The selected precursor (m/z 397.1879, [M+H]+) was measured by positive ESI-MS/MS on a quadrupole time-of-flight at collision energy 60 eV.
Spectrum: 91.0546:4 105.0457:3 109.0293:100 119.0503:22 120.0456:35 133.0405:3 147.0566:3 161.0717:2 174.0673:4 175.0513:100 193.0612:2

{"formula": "C21H24N4O4", "smiles": "Cc1ccc(C(=O)N2CCC(C)(CNC(=O)c3cc(-c4ccc(C)o4)n[nH]3)C2)o1"}
